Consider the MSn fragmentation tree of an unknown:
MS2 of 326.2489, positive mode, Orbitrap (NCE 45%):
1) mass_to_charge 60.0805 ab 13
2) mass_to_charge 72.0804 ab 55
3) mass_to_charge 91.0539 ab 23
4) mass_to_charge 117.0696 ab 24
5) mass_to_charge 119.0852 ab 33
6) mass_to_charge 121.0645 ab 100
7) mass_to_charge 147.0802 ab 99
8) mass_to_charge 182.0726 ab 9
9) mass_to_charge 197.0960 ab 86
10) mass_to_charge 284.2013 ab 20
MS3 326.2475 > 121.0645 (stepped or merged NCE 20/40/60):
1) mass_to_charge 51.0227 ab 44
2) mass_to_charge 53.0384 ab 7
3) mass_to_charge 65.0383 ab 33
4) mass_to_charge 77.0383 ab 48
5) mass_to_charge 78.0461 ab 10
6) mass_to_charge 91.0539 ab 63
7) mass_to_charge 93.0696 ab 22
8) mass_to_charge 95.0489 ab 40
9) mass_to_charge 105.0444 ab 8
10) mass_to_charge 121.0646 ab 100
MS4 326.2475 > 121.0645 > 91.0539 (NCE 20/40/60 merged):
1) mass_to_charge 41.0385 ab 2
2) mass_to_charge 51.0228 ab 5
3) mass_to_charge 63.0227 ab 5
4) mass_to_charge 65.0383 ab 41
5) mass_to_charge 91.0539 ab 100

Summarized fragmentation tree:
C22H32NO+ -(C14H23N)-> C8H9O+ -(CH2O)-> C7H7+
1. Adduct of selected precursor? [M+H]+
2. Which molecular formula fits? C22H31NO
3. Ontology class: Benzene and substituted derivatives / Diphenylmethanes
4. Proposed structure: Cc1ccc(O)c(C(CCN(C(C)C)C(C)C)c2ccccc2)c1
5. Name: tolterodine
